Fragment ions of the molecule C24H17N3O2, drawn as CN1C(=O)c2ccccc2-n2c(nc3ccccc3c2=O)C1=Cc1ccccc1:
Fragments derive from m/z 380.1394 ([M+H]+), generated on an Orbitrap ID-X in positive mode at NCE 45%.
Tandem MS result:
mz 91.0539 abund 999 C7H7+
mz 132.0805 abund 473 C9H10N+
mz 323.1183 abund 114 C22H15N2O+
mz 146.0235 abund 31
mz 321.1028 abund 21 C22H13N2O+
